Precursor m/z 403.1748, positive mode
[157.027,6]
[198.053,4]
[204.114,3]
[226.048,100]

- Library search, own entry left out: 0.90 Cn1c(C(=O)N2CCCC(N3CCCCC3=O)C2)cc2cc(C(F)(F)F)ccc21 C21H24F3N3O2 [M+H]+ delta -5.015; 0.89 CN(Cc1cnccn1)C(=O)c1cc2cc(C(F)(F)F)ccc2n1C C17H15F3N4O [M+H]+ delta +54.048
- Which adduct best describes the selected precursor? [M+H]+
- Exact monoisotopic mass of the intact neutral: 402.1667
- Possible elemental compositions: C17H27ClN4O5 (+1.3 ppm), C21H21F3N4O (+1.9 ppm), C17H28FN4O2PS (+5.1 ppm), C12H25ClF2N8O3 (-7.7 ppm), C17H32ClFO5S (+8.0 ppm); 126 CHNOPSFCl formulas within 10 ppm
- Empirical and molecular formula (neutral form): C21H21F3N4O
- Connectivity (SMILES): Cc1ccnc(N2CCN(C(=O)c3cc4cc(C(F)(F)F)ccc4n3C)CC2)c1
- Instrument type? Bruker timsTOF Pro 2
- Which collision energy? 40 eV
- CCS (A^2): 201.2
